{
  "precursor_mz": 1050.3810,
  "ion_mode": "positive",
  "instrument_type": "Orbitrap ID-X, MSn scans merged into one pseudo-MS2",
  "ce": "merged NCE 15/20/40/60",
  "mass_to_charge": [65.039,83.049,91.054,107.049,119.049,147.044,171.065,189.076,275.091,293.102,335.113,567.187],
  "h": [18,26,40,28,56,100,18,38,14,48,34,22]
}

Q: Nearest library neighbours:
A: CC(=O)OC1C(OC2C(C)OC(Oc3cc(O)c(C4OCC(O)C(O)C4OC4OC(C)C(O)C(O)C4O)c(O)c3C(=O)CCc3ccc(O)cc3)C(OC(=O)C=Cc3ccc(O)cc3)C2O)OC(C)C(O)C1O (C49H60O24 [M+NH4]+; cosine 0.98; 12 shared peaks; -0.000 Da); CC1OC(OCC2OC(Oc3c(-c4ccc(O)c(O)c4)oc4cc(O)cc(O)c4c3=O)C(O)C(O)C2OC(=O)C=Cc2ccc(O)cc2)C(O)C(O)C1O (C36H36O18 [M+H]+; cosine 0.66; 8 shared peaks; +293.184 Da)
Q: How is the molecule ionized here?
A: [M+NH4]+
Q: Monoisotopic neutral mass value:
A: 1032.3475
Q: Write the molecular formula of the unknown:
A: C49H60O24
Q: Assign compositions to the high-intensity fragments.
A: 189.076 C8H13O5+, 171.065 C8H11O4+, 147.044 C9H7O2+, 119.049 C8H7O+, 107.049 C7H7O+, 91.054 C7H7+, 83.049 C5H7O+, 65.039 C5H5+
Q: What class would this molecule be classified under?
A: Organooxygen compounds / Carbohydrates and carbohydrate conjugates
Q: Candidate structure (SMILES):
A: O=C(CCc1ccc(O)cc1)c1c(OC2OC(CO)C(O)C2O)cc(O)c(C2OC(C)C(OC3OC(C)C(OC4OC(C)C(OC(C)=O)C(O)C4O)C(OC(=O)C=Cc4ccc(O)cc4)C3O)C(O)C2O)c1O
